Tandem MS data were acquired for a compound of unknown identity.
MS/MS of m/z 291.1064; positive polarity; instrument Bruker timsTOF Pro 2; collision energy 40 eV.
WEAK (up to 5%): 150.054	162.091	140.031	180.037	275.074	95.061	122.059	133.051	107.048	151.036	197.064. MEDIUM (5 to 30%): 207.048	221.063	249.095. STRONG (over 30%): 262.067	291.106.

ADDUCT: [M+H]+
FORMULA: C14H12F2N4O
SMILES: c1(F)ccc(F)c(Oc2cc(CCC)nc3ncnn23)c1
NAME: 7-(2,5-difluorophenoxy)-5-propyl-[1,2,4]triazolo[1,5-a]pyrimidine
